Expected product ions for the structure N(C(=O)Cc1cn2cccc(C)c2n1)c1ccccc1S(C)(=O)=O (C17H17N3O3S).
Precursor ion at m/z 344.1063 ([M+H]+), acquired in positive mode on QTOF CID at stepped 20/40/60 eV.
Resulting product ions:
Tall (30-100%) at m/z 145.0767 344.1075.
Medium (5-30%) at m/z 92.0499 119.0609.
Short (0-5%) at m/z 173.0713.
Ion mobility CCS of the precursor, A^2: 177.0
